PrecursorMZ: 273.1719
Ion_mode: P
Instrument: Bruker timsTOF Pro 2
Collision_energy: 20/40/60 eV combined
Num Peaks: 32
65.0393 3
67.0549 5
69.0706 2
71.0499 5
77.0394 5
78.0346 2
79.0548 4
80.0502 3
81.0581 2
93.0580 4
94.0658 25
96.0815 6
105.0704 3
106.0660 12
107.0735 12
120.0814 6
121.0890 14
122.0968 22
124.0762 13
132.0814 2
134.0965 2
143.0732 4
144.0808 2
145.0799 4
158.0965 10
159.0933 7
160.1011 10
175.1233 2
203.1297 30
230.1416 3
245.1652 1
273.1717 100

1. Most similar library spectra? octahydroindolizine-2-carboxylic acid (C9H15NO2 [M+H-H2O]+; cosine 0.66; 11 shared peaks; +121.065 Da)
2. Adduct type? [M+H]+
3. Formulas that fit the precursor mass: C13H25N2O2P (-2.7 ppm), C15H20N4O (+3.4 ppm), C15H28S2 (+5.1 ppm), C14H24O5 (+8.3 ppm); 11 CHNOPSFCl formulas within 10 ppm
4. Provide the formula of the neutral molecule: C15H20N4O
5. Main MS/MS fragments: 203.1297 C11H15N4+, 122.0968 C8H12N+, 121.0890 C8H11N+
6. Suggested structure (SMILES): Cc1cccc(C)c1NCc1cn(C2CCOC2)nn1
